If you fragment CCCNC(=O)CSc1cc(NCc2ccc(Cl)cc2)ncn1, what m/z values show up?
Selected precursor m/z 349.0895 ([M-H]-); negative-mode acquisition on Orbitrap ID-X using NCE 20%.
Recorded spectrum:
BIG PEAKS (30-100%): m/z 264.036 [C12H11ClN3S-] 349.088 [C16H18ClN4OS-]
MID-SIZE PEAKS (5-30%): m/z 72.975 139.020 230.048 234.043 249.014 275.106 290.015 [C13H9ClN3OS-]
